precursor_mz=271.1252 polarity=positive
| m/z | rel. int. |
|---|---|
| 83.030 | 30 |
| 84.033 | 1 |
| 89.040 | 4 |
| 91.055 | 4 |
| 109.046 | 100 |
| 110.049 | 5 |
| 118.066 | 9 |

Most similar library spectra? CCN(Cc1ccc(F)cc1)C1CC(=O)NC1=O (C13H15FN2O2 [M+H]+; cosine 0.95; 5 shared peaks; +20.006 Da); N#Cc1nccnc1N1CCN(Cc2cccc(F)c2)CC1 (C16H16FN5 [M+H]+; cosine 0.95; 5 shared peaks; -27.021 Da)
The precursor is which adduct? [M+H]+
exact_mass_neutral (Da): 270.1168
Possible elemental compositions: C13H16F2N2O2 (-0.2 ppm), C16H15FN2O (+4.0 ppm), C16H18N2S (-4.2 ppm), C11H21F2O3P (-6.3 ppm), C11H15F5N2 (+8.8 ppm); 22 CHNOPSFCl formulas within 10 ppm
Formula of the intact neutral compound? C16H15FN2O
SMILES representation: NC(=O)C1Cc2ccccc2N1Cc1ccc(F)cc1
MS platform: Bruker timsTOF Pro 2
Energy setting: 60 eV
CCS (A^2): 159.2
